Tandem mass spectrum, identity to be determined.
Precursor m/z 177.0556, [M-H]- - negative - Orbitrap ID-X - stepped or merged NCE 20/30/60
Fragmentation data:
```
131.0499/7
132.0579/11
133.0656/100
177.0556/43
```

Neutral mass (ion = [M-H]-): 177.0556 + 1.0073 = 178.0629 Da.
The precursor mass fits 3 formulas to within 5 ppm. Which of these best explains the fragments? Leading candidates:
C8H12F2S +0.6 ppm, 0%
C10H10O3 -0.7 ppm, 100%
C5H11ClN4O +4.1 ppm, 0%
Since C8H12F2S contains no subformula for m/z 133.0656, and C10H10O3 yields C9H9O-, the latter is preferred.
Fragment-based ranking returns C10H10O3; error = -0.7 ppm, RDBE = 6.
The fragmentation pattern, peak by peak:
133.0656 C9H9O-, loss of carbon dioxide (CO2)
132.0579 C9H8O-, loss of CHO2
131.0499 C9H7O-, loss of formic acid (or H2O + CO) (CH2O2)
To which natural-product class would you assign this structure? Polyketides / Cyclic polyketides
Identified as 3-ethyl-6-hydroxyphthalide (C10H10O3); SMILES: CCC1OC(=O)c2cc(O)ccc21
